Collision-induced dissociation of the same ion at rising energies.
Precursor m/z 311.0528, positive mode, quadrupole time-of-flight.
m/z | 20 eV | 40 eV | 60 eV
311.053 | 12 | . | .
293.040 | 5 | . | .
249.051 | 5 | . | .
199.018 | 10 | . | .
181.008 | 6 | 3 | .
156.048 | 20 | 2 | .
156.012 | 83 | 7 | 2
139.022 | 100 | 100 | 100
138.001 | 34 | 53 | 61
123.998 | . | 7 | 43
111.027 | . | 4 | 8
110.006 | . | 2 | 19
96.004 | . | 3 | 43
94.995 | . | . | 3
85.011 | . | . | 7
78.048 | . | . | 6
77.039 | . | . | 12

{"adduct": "[M+H]+", "fragments": "156.048 C7H10NOS+; 156.012 C6H6NO2S+; 139.022 C7H7OS+; 138.001 C6H4NOS+; 123.998 C6H4OS+; 110.006 C5H4NS+; 96.004 C5H4S+", "formula": "C13H14N2O3S2", "smiles": "c1(C(=O)O)csc(CCNC(=O)c2ccc(CC)s2)n1"}
